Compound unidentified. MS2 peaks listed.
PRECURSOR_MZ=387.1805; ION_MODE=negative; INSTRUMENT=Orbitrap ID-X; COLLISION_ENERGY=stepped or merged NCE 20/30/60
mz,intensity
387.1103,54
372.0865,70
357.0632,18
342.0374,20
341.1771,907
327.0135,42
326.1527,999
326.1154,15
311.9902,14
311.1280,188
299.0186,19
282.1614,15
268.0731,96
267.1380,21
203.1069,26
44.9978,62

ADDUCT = [M+HCOO]-
FORMULA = C21H26O4
NAME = Neotriptophenolide
SMILES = c12c(OC)c(C(C)C)cc(O)c1C1(C)CCC3=C(COC3=O)C1CC2
